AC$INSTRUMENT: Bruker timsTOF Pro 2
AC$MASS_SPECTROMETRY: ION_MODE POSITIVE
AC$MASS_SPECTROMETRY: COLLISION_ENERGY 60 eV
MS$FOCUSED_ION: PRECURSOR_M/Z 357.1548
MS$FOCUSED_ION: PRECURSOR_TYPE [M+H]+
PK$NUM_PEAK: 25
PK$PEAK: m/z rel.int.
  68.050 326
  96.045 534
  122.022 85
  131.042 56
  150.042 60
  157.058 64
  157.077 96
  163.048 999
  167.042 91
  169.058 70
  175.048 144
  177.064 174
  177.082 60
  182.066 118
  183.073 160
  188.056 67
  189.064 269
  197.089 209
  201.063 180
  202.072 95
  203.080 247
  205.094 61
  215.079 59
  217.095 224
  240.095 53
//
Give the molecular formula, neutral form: C16H19F3N4O2
What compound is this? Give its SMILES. N1(C(=O)c2oc(C)nc2C)CCCC(c2nc(C(F)(F)F)cn2C)C1
Name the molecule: 1-(2,4-dimethyl-1,3-oxazole-5-carbonyl)-3-[1-methyl-4-(trifluoromethyl)-1H-imidazol-2-yl]piperidine
